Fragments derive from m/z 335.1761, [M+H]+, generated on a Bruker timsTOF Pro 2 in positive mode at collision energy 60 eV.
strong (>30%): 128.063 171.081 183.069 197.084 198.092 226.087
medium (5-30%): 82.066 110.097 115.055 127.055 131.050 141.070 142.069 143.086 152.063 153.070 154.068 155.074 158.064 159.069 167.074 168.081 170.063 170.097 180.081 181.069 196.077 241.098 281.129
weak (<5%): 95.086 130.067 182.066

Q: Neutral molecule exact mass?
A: 334.1681
Q: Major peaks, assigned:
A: 226.087 C14H12NO2+, 198.092 C13H12NO+, 197.084 C13H11NO+, 196.077 C13H10NO+, 183.069 C12H9NO+
Q: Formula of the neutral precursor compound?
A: C21H22N2O2
Q: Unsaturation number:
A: 12
Q: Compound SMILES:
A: n1cc(C(=O)N2CC3CCC2CC3)cc(-c2ccc3c(c2)CCO3)c1
